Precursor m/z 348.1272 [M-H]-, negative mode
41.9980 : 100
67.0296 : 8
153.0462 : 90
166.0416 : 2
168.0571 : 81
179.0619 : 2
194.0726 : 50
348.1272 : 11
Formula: C16H17F2N5O2
Diagnostic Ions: 41.9980 = cyanate
Smiles: Cc1cc(C(=O)N2CCN(c3nc(C)c(F)c(=O)[nH]3)CC2)ncc1F
Instrument: Orbitrap ID-X
Collision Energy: NCE 45
